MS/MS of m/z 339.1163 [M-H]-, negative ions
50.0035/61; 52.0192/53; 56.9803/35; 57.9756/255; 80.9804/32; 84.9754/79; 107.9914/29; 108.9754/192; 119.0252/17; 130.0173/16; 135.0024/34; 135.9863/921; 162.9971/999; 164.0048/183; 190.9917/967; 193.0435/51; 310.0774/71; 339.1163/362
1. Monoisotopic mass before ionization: 340.1245
2. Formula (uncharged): C19H20N2O2S
3. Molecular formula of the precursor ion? C19H19N2O2S-
4. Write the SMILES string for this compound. CCOc1ccc2nc(NC(=O)C(CC)c3ccccc3)sc2c1
5. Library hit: N-(6-Ethoxy-benzothiazol-2-yl)-2-phenyl-butyramide
6. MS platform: Orbitrap ID-X, MSn scans merged into one pseudo-MS2
7. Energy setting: stepped or merged NCE 20/40/45/60
